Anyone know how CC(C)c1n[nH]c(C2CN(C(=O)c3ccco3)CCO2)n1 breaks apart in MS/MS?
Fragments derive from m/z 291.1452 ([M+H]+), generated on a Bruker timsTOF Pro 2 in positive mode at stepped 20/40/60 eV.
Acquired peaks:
minor (up to 5%): m/z 112.087	124.087	138.103	152.083	165.114	179.130	192.114	273.135
intermediate (5 to 30%): m/z 94.029	154.098	174.103	180.066	202.098	204.114	220.109	223.120
dominant (over 30%): m/z 95.013	138.055	291.146
